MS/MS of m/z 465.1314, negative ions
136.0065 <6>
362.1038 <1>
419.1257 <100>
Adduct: [M+HCOO]-
Neutral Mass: 420.1331
Formula: C18H23F3N2O4S
Precursor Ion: C19H24F3N2O6S-
Fragments: 419.1257 C18H22F3N2O4S-
Rdbe: 7
Smiles: CNC(=O)CS(=O)(=O)C1CCN(C(=O)CCc2ccc(C(F)(F)F)cc2)CC1
Instrument: Orbitrap ID-X
Collision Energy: NCE 15%
